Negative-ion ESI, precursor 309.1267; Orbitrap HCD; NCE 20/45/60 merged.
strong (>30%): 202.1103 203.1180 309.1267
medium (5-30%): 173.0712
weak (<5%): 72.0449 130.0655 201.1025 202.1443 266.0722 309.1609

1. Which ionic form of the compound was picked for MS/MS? [M-H]-
2. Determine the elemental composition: C15H22N2O3S
3. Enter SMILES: c1cc2c(cc1NS(=O)(=O)C(C)C)CCCN2C(=O)CC
